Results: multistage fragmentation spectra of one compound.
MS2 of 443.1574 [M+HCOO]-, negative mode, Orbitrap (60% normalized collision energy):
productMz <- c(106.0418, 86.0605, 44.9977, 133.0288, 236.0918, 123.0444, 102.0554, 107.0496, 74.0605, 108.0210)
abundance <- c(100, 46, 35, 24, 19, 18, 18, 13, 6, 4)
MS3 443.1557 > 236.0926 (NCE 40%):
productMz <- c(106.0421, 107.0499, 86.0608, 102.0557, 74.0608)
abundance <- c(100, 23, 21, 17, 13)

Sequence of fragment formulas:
C21H23N4O7- -(C9H9N3O3)-> C12H14NO4-
Empirical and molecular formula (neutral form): C20H22N4O5
What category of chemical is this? Depsides and depsidones
Name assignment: Camostat Mesilate
Structure, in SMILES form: CN(C)C(=O)COC(=O)Cc1ccc(OC(=O)c2ccc(N=C(N)N)cc2)cc1
